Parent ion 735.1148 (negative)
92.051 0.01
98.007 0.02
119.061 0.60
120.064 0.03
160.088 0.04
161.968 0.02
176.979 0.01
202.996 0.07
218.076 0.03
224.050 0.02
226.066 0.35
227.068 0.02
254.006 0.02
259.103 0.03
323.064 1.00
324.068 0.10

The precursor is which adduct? [2M-H]-
Molecular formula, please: C14H16N4O4S2
Assign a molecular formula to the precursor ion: C28H31N8O8S4-
Please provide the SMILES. Cc1nc(S(=O)(=O)N2CCN(c3ncccc3C(=O)O)CC2)cs1
Which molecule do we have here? 2-{4-[(2-methyl-1,3-thiazol-4-yl)sulfonyl]piperazin-1-yl}pyridine-3-carboxylic acid
Instrument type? Bruker timsTOF Pro 2
Which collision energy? 60 eV
Collision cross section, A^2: 239.4
